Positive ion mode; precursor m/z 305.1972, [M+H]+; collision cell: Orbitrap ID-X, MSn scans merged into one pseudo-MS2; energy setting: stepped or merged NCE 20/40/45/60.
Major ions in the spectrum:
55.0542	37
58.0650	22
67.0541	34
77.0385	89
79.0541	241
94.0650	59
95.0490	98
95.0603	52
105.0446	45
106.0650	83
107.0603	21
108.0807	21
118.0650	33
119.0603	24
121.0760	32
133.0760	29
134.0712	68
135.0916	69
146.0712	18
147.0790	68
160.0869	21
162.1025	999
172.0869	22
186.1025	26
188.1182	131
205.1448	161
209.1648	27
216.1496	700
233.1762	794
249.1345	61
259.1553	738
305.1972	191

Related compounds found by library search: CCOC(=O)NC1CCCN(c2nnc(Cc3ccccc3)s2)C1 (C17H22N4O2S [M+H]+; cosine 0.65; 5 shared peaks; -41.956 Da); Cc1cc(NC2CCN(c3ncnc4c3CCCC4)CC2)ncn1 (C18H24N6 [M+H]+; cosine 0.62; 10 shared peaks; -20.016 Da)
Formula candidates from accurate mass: C16H24N4O2 (0.0 ppm), C9H24N10S (-2.3 ppm), C13H25FN4O3 (-3.8 ppm), C11H24F4N4O (+4.3 ppm); 7 CHNOPSFCl formulas within 5 ppm
What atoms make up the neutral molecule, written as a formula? C16H24N4O2
Precursor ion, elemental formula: C16H25N4O2+
Major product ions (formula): 259.1553 C14H19N4O+; 233.1762 C13H21N4+; 216.1496 C13H18N3+; 205.1448 C11H17N4+; 162.1025 C9H12N3+
Substructure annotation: carbamate; piperidine; pyrimidine
SMILES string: CCOC(=O)NC1CCN(c2ncnc3c2CCCC3)CC1
